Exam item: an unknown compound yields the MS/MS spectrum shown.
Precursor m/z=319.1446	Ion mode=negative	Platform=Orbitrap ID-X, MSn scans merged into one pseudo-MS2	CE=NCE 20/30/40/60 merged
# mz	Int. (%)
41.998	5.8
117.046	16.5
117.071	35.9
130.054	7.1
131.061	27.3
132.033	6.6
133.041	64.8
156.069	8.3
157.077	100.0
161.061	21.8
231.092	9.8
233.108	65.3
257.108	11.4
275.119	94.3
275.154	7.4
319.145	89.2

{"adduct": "[M-H]-", "formula": "C20H20N2O2", "name": "3-methyl-11-(4-methylphenyl)-4,5,10,11-tetrahydropyrano[4,3-b][1,5]benzodiazepin-1(3H)-one", "smiles": "Cc1ccc(C2Nc3ccccc3NC3=C2C(=O)OC(C)C3)cc1"}
